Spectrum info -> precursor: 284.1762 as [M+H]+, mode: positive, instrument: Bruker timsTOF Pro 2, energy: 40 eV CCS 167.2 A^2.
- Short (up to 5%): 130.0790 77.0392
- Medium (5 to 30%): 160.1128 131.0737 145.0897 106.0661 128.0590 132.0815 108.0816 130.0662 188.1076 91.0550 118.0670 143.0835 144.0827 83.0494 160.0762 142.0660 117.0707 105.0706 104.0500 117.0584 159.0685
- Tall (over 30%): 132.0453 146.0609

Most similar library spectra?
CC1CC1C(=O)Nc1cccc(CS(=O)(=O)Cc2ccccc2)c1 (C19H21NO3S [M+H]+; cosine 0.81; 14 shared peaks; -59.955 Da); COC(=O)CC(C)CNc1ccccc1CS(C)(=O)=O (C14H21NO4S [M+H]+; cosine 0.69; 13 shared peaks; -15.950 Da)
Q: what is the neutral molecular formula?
C17H21N3O
Structurally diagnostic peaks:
91.0550 = benzyl/tropylium
Which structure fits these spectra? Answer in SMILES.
Cc1cc(C)n(Cc2cccc(NC(=O)C3CC3C)c2)n1
